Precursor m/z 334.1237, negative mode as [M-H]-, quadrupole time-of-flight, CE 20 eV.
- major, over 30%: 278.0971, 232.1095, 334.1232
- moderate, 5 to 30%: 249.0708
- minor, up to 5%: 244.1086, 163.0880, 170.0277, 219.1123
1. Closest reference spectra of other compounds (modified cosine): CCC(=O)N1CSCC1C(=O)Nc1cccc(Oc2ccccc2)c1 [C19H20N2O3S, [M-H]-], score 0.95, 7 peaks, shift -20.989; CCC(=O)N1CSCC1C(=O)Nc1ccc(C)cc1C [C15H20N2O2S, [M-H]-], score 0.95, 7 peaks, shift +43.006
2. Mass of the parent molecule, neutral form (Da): 335.1304
3. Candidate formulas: C16H21N3O3S (+1.8 ppm), C8H17F4N7O3 (-5.7 ppm), C9H18FN9O2S (+6.4 ppm); 59 CHNOPSFCl formulas within 10 ppm
4. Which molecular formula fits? C16H21N3O3S
5. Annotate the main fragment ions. 278.0971 C13H16N3O2S-, 249.0708 C12H13N2O2S-, 232.1095 C12H14N3O2-
6. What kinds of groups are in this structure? amide, thioether, benzene ring
7. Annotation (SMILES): CCC(=O)N1CSCC1C(=O)Nc1cc(NC(C)=O)ccc1C
